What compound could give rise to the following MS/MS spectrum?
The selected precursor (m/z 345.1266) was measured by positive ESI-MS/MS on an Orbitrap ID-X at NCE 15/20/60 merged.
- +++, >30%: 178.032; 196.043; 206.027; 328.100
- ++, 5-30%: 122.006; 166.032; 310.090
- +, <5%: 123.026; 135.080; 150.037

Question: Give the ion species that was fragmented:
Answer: [M+H]+
Question: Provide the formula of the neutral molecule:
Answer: C18H20N2O3S
Question: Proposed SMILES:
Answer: Cc1cc(C)cc(OCC(=O)Nc2sc3c(c2C(N)=O)CCC3)c1
Question: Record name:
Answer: 2-{[(3,5-dimethylphenoxy)acetyl]amino}-5,6-dihydro-4H-cyclopenta[b]thiophene-3-carboxamide
